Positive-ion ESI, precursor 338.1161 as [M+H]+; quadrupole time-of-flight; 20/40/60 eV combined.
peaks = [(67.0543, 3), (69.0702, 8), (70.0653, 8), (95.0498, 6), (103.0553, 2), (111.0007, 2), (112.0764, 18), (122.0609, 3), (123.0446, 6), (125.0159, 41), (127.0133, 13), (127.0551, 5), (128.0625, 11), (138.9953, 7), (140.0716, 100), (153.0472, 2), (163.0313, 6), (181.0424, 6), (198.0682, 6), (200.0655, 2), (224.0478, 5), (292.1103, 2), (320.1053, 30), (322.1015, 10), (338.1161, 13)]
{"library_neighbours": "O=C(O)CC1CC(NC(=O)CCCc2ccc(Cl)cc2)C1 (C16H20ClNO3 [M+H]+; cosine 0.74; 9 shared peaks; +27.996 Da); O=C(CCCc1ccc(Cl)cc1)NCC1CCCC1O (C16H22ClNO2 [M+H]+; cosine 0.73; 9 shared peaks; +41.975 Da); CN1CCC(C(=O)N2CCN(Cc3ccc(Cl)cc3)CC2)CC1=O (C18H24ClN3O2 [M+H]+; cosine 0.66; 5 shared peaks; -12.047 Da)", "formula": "C17H20ClNO4", "fragments": "320.1053 C17H19ClNO3+; 140.0716 C7H10NO2+; 125.0159 C7H6Cl+", "groups": "carboxylic acid; amide; alcohol; benzene ring; pyrrolidine; aryl chloride", "smiles": "O=C(O)CC1(CC(=O)N2CCC(O)C2c2ccc(Cl)cc2)CC1"}
